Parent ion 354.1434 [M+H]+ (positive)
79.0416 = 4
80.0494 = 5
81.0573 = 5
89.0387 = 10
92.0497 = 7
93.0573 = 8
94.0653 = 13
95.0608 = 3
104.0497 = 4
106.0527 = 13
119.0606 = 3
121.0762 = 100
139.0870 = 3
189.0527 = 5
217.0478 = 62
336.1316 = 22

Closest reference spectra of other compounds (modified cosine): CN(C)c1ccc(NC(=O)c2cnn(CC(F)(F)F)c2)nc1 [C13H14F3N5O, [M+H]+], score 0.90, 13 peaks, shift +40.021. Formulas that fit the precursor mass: C11H24Cl2F3N5 (+0.1 ppm), C15H23F3NO3P (-1.8 ppm), C12H24N3O7P (+2.7 ppm), C17H18F3N3O2 (+2.9 ppm), C13H25FN3O3PS (+6.5 ppm); 68 CHNOPSFCl formulas within 10 ppm. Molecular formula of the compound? C17H18F3N3O2. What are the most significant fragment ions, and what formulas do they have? 336.1316 C17H17F3N3O+, 217.0478 C10H8F3O2+, 121.0762 C7H9N2+. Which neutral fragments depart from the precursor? H2O (water) to 336.1316. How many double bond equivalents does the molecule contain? 9. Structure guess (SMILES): CN(C)c1ccc(NC(=O)c2ccc(COCC(F)(F)F)cc2)nc1. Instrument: Bruker timsTOF Pro 2. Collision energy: 40 eV. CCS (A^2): 187.9.
